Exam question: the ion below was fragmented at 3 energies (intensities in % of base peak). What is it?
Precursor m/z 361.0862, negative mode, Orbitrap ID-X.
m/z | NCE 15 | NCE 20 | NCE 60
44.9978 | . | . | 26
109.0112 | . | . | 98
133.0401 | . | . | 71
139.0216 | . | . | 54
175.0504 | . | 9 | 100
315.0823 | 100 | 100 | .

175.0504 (C9H7N2O2-) becomes the base peak at high energy, while 315.0823 (C16H15N2O3S-) holds that role at low energy.
1. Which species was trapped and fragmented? [M+HCOO]-
2. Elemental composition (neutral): C16H16N2O3S
3. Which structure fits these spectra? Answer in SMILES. CC(=O)Nc1cccc(NC(=O)c2cc3c(s2)CCOC3)c1
